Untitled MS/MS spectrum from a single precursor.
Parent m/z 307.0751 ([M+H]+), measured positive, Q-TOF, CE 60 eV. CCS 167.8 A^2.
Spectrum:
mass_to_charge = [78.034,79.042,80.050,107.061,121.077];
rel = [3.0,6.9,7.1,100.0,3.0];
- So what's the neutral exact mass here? 306.0674
- Give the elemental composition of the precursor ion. C14H15N2O4S+
- Main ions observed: 121.077 C7H9N2+, 107.061 C6H7N2+, 80.050 C5H6N+, 79.042 C5H5N+
- Formula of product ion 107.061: C6H7N2+
- Product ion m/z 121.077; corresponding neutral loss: C7H6O4S
- Assigned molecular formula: C14H14N2O4S
- Please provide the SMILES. CCN(c1cccnc1)S(=O)(=O)c1ccc2c(c1)OCO2
